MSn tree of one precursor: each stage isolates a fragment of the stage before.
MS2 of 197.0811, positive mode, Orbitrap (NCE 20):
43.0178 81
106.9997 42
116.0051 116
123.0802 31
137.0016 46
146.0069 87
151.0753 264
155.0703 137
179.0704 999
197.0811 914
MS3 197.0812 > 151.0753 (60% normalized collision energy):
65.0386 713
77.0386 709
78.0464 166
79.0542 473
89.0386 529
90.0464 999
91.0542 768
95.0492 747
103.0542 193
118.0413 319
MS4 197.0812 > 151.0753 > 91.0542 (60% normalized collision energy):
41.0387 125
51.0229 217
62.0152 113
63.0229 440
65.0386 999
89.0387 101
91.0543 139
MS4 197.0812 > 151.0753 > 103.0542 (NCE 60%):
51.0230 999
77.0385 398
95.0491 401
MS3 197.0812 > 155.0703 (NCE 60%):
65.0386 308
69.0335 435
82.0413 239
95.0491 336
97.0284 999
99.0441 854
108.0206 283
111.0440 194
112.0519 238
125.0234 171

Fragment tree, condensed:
C10H13O4+ -(CH2O2)-> C9H11O2+ -(C2H4O2)-> C7H7+
C10H13O4+ -(CH2O2)-> C9H11O2+ -(CH4O2)-> C8H7+
C10H13O4+ -(C2H2O)-> C8H11O3+
Adduct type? [M+H]+. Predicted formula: C10H12O4. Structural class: Organooxygen compounds / Carbonyl compounds. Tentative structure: COc1cc(O)c(C(C)=O)c(OC)c1. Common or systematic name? Xanthoxylin. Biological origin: Croton nepetifolius, Sebastiania schottiana and 23 more.
